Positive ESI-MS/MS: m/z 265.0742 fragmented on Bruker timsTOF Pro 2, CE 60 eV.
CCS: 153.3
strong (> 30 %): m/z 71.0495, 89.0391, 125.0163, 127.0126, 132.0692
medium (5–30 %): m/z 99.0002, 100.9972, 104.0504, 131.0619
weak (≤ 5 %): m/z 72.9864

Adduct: [M+H]+
Formula: C13H13ClN2O2
Smiles: Clc1ccccc1Cc1noc(C2CCCO2)n1
Name: 3-[(2-chlorophenyl)methyl]-5-(oxolan-2-yl)-1,2,4-oxadiazole
